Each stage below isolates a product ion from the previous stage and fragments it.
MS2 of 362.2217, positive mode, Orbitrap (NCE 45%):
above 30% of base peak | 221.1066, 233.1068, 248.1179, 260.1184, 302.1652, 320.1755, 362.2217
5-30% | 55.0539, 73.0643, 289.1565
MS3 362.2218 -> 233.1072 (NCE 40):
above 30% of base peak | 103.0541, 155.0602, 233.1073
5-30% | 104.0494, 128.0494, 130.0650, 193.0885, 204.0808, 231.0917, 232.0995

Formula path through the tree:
C23H28N3O+ -(C7H15NO)-> C16H13N2+
1. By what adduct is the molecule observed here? [M+H]+
2. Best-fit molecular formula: C23H27N3O
3. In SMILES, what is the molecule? CC(C)N(CCCCO)c1cnc(-c2ccccc2)c(-c2ccccc2)n1
